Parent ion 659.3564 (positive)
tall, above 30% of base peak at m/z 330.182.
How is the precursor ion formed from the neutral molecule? [2M+H]+
Formula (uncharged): C18H23N3O3
MS2 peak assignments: 330.182 C18H24N3O3+
Which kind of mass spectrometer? Bruker timsTOF Pro 2
Collision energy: 20 eV
Collision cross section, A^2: 254.9
